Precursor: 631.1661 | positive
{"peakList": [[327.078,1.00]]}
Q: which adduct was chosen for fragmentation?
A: [2M+Na]+
Q: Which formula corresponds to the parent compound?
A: C15H16N2O3S
Q: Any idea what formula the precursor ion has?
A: C30H32N4NaO6S2+
Q: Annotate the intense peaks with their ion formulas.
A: 327.078 C15H16N2NaO3S+
Q: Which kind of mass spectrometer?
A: Bruker timsTOF Pro 2
Q: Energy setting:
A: 60 eV
Q: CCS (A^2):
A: 245.3
